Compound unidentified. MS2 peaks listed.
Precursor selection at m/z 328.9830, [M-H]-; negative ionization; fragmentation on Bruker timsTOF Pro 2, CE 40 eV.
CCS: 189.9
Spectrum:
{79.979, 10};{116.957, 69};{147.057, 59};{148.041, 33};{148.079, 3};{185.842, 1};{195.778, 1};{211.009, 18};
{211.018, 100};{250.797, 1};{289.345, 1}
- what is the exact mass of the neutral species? 329.9900
- Proposed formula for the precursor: C12H10ClN2O3S2-
- Assign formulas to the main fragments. 211.018 C8H7N2O3S-, 116.957 C4H2ClS-
- Assign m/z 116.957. C4H2ClS-
- How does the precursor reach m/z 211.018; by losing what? C4H3ClS
- What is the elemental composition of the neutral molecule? C12H11ClN2O3S2
- RDBE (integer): 8
- Notes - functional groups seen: amide, sulfonamide, benzene ring, thiophene, aryl chloride
- Give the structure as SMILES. Cc1ccc(NC(=O)c2sccc2Cl)cc1S(N)(=O)=O
